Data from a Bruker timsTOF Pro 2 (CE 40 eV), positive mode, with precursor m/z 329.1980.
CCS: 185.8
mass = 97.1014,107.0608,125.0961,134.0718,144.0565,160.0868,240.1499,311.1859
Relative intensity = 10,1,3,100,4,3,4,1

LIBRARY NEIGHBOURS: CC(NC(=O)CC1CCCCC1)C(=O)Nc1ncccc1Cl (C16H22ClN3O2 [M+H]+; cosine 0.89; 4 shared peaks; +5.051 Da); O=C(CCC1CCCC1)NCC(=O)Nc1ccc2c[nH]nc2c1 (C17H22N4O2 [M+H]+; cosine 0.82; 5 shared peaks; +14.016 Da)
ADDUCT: [M+H]+
FORMULA: C18H24N4O2
RDBE: 9
SMILES: CC(NC(=O)CC1CCCCC1)C(=O)Nc1cccc2[nH]cnc12
NAME: N-(1H-1,3-benzodiazol-4-yl)-2-(2-cyclohexylacetamido)propanamide
